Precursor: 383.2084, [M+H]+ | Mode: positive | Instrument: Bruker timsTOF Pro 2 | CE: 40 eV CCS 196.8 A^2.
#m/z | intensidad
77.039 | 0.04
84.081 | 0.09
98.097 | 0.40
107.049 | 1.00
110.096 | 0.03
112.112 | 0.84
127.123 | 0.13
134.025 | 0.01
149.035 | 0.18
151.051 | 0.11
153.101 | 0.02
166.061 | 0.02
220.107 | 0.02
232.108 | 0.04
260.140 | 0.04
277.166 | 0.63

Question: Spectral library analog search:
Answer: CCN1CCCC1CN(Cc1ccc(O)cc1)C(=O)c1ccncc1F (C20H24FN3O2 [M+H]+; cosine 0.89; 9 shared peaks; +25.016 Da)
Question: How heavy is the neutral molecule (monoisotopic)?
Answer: 382.2005
Question: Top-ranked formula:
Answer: C21H26N4O3
Question: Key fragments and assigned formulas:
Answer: 277.166 C14H21N4O2+; 112.112 C7H14N+; 107.049 C7H7O+
Question: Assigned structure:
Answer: CCN1CCCC1CN(Cc1ccc(O)cc1)C(=O)c1ccc(C(N)=O)nc1
